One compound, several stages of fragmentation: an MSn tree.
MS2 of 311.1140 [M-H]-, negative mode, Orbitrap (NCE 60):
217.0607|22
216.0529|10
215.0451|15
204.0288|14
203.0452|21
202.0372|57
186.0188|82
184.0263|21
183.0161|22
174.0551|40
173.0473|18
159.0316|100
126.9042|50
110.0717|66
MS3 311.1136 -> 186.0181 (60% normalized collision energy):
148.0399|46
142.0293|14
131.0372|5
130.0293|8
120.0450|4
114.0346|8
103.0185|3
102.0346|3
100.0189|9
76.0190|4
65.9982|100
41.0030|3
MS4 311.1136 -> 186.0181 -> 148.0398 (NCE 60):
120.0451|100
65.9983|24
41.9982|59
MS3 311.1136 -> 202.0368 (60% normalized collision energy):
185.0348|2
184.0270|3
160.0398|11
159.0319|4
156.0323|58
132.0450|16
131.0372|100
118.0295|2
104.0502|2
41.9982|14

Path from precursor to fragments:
C16H15N4O3- -(C6H9N2)-> C10H6N2O3-
Top-ranked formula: C16H16N4O3. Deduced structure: COc1ccc2c(=O)c(C(=O)NCCc3cnc[nH]3)c[nH]c2c1.
